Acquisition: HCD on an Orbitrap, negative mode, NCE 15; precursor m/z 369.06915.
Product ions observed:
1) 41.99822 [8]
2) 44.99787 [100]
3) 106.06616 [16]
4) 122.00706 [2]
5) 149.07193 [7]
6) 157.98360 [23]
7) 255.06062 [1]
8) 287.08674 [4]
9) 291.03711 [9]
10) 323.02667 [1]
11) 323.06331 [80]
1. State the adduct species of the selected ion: [M+HCOO]-
2. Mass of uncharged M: 324.0699
3. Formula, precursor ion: C16H18ClN2O4S-
4. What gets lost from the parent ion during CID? CH2O2 (formic acid from the adduct) to 323.06331
5. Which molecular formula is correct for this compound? C15H17ClN2O2S
6. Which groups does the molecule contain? methoxy, urea, benzene ring, thiophene, aryl chloride
7. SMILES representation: COC(CNC(=O)Nc1ccccc1C)c1ccc(Cl)s1
